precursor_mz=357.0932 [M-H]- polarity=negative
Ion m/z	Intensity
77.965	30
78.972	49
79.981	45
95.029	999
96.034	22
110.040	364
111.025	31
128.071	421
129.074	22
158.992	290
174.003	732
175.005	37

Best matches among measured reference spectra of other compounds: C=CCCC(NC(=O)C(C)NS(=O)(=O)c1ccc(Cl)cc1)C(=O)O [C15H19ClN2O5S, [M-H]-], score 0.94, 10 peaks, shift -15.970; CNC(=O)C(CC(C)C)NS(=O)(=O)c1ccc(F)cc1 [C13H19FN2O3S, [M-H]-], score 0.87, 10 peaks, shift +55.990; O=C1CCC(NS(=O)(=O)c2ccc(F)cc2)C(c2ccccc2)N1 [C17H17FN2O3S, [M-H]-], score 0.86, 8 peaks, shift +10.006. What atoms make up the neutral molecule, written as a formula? C15H19FN2O5S. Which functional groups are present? carboxylic acid, amide, sulfonamide, benzene ring, aryl fluoride. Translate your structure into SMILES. CC(NS(=O)(=O)c1ccc(F)cc1)C(=O)NC1(C(=O)O)CCCC1. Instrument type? Bruker timsTOF Pro 2. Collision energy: 60 eV. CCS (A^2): 188.3.
